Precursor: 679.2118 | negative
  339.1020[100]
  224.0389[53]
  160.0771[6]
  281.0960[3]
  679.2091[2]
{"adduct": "[2M-H]-", "formula": "C15H20N2O5S", "smiles": "CCCN(CC(=O)O)S(=O)(=O)c1ccc2c(c1)CCCC(=O)N2", "instrument": "Bruker timsTOF Pro 2", "collision_energy": "stepped 20/40/60 eV", "ccs": "243.3"}
